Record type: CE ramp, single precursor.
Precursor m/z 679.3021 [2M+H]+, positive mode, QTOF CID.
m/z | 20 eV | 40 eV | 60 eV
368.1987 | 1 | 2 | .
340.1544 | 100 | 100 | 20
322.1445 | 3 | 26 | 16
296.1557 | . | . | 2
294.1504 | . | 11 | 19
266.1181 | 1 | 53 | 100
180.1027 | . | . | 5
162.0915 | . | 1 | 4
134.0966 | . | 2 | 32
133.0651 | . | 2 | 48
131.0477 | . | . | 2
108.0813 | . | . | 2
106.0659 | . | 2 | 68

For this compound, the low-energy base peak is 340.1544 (C20H22NO4+) and the high-energy base peak is 266.1181 (C17H16NO2+).
Which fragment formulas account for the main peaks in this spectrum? 340.1544 C20H22NO4+; 322.1445 C20H20NO3+; 294.1504 C19H20NO2+; 266.1181 C17H16NO2+; 134.0966 C9H12N+; 133.0651 C9H9O+; 106.0659 C7H8N+
Which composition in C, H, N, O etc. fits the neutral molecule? C20H21NO4
Candidate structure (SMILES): C(=O)(Cc1ccc2c(c1)CCO2)Nc1ccc(CC(C)C(=O)O)cc1
What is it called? 3-{4-[2-(2,3-dihydro-1-benzofuran-5-yl)acetamido]phenyl}-2-methylpropanoic acid
